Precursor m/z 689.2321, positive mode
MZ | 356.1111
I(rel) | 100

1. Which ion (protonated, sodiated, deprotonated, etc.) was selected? [2M+Na]+
2. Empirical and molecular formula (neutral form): C17H19NO6
3. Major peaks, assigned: 356.1111 C17H19NNaO6+
4. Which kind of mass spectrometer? Bruker timsTOF Pro 2
5. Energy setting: stepped 20/40/60 eV
6. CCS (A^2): 242.7
